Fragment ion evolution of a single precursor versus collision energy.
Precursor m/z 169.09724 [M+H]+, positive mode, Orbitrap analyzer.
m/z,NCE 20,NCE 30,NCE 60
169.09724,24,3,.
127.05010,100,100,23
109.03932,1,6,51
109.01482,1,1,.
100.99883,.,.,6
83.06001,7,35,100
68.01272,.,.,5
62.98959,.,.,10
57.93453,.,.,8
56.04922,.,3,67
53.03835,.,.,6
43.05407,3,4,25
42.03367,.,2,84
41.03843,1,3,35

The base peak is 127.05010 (C5H7N2O2+) when the collision energy is low and 83.06001 (C4H7N2+) when it is high.
fragments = 127.05010 C5H7N2O2+; 109.03932 C5H5N2O+; 83.06001 C4H7N2+; 43.05407 C3H7+; 41.03843 C3H5+
formula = C8H12N2O2
smiles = c1(C(=O)O)cn(C(C)C)nc1C
